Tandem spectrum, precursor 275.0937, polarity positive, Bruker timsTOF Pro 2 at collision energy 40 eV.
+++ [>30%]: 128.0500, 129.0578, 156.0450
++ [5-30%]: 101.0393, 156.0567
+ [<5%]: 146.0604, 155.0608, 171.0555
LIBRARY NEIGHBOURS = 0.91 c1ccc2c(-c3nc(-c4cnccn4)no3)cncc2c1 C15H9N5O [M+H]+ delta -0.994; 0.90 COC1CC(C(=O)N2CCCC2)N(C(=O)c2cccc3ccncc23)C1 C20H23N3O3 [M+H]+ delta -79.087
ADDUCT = [M+H]+
NEUTRAL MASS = 274.0855
FORMULA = C16H10N4O
FRAGMENTS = 129.0578 C9H7N+; 128.0500 C9H6N+
SMILES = c1ccc(-c2noc(-c3cccc4cnccc34)n2)nc1
